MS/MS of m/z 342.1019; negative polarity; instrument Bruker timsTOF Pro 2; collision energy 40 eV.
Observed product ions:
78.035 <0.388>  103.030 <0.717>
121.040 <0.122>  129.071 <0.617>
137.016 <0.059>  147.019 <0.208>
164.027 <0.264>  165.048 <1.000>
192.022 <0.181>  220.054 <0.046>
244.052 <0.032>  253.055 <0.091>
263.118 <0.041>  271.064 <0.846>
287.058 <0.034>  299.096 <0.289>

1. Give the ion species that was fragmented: [M-H]-
2. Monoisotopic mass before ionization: 343.1088
3. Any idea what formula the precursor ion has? C18H17ClN3O2-
4. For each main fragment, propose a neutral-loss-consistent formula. 299.096 C17H16ClN2O-; 271.064 C15H12ClN2O-; 165.048 C10H10Cl-; 164.027 C9H7ClN-; 147.019 C7H3N2O2-; 129.071 C10H9-; 103.030 C6H3N2-; 78.035 C5H4N-
5. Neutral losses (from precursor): CHNO (isocyanic acid) to 299.096
6. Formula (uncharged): C18H18ClN3O2
7. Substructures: amide, benzene ring, pyridine, aryl chloride
8. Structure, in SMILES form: NC(=O)c1ncccc1C(=O)NCC1(c2ccc(Cl)cc2)CCC1
9. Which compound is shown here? N3-{[1-(4-chlorophenyl)cyclobutyl]methyl}pyridine-2,3-dicarboxamide
